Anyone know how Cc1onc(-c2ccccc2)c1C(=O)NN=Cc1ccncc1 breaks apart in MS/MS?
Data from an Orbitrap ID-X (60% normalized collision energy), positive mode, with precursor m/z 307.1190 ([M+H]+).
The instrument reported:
43.0177/3 77.0383/2(C6H5+) 92.0491/6 95.0488/3 105.0444/100(C6H5N2+) 116.0491/5(C8H6N+) 120.0441/2 144.0441/37(C9H6NO+)
